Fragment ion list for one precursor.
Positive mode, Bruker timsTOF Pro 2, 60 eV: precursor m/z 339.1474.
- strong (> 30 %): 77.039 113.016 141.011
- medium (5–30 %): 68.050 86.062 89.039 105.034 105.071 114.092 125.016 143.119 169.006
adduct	[M+H]+
formula	C17H23ClN2O3
name	1-[(4aS,7aR)-4-methyl-octahydropyrrolo[3,4-b][1,4]oxazin-6-yl]-2-(3-chloro-2-ethoxyphenyl)ethan-1-one
smiles	CCOc1c(Cl)cccc1CC(=O)N1CC2OCCN(C)C2C1
